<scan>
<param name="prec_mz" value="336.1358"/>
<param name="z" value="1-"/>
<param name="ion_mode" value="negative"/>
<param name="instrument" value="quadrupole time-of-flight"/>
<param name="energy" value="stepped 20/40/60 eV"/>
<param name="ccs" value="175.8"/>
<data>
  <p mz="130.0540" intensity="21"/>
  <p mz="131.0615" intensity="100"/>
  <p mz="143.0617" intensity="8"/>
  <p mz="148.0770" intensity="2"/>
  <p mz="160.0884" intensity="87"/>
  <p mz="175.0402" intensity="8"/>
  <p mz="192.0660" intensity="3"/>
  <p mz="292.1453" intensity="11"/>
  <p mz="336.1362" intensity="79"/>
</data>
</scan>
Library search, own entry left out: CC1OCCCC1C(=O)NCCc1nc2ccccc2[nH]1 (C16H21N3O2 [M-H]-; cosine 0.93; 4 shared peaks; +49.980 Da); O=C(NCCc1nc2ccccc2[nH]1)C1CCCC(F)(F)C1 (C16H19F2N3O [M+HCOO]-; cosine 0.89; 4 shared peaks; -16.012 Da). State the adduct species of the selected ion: [M-H]-. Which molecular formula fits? C19H19N3O3. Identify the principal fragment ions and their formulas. 292.1453 C18H18N3O-, 192.0660 C10H10NO3-, 175.0402 C10H7O3-, 160.0884 C9H10N3-, 143.0617 C9H7N2-, 131.0615 C8H7N2-, 130.0540 C8H6N2-. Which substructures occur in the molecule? carboxylic acid; amide; benzene ring; imidazole. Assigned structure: O=C(CCc1ccc(C(=O)O)cc1)NCCc1nc2ccccc2[nH]1. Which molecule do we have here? 4-(2-{[2-(1H-1,3-benzodiazol-2-yl)ethyl]carbamoyl}ethyl)benzoic acid.
